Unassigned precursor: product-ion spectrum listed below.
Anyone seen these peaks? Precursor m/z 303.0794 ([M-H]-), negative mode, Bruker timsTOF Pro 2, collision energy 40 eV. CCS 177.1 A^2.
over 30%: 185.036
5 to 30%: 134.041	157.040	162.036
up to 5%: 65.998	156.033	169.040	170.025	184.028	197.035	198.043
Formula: C15H13FN2O4
Smiles: O=C(O)C1CCN(C(=O)c2ncoc2-c2ccccc2F)C1
